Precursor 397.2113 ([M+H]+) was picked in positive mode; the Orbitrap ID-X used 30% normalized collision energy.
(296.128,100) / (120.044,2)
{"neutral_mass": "396.2049", "formula": "C23H28N2O4", "smiles": "CC(C)c1ccccc1OCC(=O)Nc1ccc(C(=O)NCC2CCCO2)cc1", "name": "4-{[(2-isopropylphenoxy)acetyl]amino}-N-(tetrahydro-2-furanylmethyl)benzamide"}
